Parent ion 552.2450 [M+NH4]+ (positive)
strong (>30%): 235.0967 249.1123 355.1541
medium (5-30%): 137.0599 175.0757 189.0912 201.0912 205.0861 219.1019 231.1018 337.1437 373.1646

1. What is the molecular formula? C27H34O11
2. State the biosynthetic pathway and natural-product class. Shikimates and Phenylpropanoids; Lignans; Furofuranoid lignans
3. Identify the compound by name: Phillyrin
4. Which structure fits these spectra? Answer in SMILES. COc1ccc(C2OCC3C(c4ccc(OC5OC(CO)C(O)C(O)C5O)c(OC)c4)OCC23)cc1OC
5. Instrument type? Orbitrap ID-X
6. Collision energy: NCE 15%
